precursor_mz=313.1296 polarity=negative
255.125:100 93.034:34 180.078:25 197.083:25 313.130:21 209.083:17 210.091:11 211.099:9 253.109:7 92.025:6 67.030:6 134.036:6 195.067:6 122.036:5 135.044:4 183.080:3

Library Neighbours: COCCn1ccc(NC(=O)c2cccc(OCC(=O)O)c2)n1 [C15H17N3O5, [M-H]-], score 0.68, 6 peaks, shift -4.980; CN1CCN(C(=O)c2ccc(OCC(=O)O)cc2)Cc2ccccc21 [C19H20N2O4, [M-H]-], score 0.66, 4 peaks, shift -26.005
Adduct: [M-H]-
Neutral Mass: 314.1379
Candidate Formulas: C10H19N8O2P (+0.1 ppm), C11H27ClN4S2 (+1.0 ppm), C9H23FN6OS2 (+3.2 ppm), C16H18N4O3 (-3.2 ppm), C10H23ClN4O5 (+3.8 ppm); 20 CHNOPSFCl formulas within 5 ppm
Formula: C16H18N4O3
Name: N-[2-(MORPHOLIN-4-YL)PYRIMIDIN-5-YL]-2-PHENOXYACETAMIDE
Smiles: O=C(COc1ccccc1)Nc1cnc(N2CCOCC2)nc1
Instrument: Orbitrap ID-X, MSn scans merged into one pseudo-MS2
Collision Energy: stepped or merged NCE 20/30/40/60
